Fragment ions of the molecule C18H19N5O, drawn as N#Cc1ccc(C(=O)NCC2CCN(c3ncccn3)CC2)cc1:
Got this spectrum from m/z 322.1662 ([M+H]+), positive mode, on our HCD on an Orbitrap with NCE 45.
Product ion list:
strong (>30%): 108.055 130.029 176.118
medium (5-30%): 96.055 122.071 174.102 322.166
weak (<5%): 69.070 81.070 134.071 148.087 164.118
